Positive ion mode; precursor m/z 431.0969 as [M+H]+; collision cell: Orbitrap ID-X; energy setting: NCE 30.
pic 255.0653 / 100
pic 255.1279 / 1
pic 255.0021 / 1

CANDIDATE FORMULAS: C21H18O10 (-0.9 ppm), C16H22Cl2F6O2 (-1.1 ppm), C12H26ClF2N2O6PS (-2.2 ppm), C25H19ClN2OS (-2.4 ppm); 156 CHNOPSFCl formulas within 5 ppm
FORMULA: C21H18O10
CLASS: Phenylpropanoids and polyketides > Flavonoids > Flavonoid glycosides
NP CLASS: Shikimates and Phenylpropanoids; Flavonoids
SMILES: O=C(O)C1OC(Oc2cc(O)c3c(=O)cc(-c4ccccc4)oc3c2)C(O)C(O)C1O
NAME: Chrysin 7-glucuronide
